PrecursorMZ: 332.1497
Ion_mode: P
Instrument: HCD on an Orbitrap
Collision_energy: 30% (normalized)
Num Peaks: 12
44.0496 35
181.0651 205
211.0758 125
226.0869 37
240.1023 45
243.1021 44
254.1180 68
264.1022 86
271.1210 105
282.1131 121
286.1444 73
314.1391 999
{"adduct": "[M+H]+", "formula": "C18H21NO5", "rdbe": "9", "np_class": "Alkaloids / Tyrosine alkaloids / Amarylidaceae alkaloids", "smiles": "COC1C=CC23c4cc5c(cc4COC2(O)CN(C)C3C1)OCO5", "name": "Tazettine"}
